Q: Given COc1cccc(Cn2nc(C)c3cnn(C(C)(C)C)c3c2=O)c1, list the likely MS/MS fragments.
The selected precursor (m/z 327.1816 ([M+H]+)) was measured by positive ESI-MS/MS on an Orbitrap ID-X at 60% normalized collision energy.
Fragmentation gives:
    91.054  16 <C7H7+>
    95.049  4 <C6H7O+>
    121.064  100 <C8H9O+>
    152.045  4
    163.061  10 <C7H7N4O+>
